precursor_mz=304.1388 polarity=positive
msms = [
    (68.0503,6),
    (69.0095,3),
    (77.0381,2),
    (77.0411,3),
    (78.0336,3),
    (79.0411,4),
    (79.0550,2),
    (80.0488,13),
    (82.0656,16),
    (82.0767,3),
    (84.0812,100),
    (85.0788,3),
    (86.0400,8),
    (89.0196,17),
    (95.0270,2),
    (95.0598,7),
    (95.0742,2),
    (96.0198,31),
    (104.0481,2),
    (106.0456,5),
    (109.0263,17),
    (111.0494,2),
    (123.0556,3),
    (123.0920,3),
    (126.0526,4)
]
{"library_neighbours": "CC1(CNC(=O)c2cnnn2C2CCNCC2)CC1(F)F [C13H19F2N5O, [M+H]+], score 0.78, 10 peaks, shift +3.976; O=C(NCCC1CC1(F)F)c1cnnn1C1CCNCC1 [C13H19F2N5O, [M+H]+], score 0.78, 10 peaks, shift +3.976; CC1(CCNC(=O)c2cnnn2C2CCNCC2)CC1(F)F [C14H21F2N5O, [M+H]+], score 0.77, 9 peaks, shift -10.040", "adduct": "[M+H]+", "formula": "C12H16F3N5O", "fragments": "109.0263 C4H4F3+; 96.0198 C3H2N3O+; 84.0812 C5H10N+", "groups": "amide, secondary amine, piperidine, trifluoromethyl", "name": "rac-1-(piperidin-4-yl)-N-[(1R,2R)-2-(trifluoromethyl)cyclopropyl]-1H-1,2,3-triazole-5-carboxamide", "smiles": "O=C(NC1CC1C(F)(F)F)c1cnnn1C1CCNCC1", "instrument": "Bruker timsTOF Pro 2", "collision_energy": "60 eV", "ccs": "175.9"}
